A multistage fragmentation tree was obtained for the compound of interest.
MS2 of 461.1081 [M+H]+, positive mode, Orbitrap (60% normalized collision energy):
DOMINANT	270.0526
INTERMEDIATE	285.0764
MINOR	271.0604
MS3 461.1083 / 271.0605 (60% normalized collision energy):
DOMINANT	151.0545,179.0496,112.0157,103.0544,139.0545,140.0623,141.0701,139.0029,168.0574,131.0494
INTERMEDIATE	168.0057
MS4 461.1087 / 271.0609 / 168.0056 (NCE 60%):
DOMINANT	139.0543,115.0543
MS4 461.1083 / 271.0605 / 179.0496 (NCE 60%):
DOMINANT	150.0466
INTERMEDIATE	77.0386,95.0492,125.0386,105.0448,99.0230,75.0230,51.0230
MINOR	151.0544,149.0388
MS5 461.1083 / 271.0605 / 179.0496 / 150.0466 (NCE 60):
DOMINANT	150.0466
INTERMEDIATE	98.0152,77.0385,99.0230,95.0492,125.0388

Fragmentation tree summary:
C22H21O11+, minus C7H10O6 gives C15H11O5+
- Formula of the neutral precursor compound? C22H20O11
- npclassifier: Shikimates and Phenylpropanoids > Flavonoids > Flavones
- Resolved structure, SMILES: COc1c(OC2OC(C(=O)O)C(O)C(O)C2O)cc(O)c2c(=O)cc(-c3ccccc3)oc12
- Annotated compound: Wogonoside
- List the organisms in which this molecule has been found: Scutellaria baicalensis, Scutellaria comosa, Scutellaria scandens and 11 more
